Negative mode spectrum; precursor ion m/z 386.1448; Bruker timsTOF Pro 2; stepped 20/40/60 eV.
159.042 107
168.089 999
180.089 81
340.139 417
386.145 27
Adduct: [M+HCOO]-
Neutral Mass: 341.1463
Formula: C15H18F3N5O
Rdbe: 8
Smiles: CC(NC(=O)NCCc1ccc(C(F)(F)F)cc1)c1nncn1C
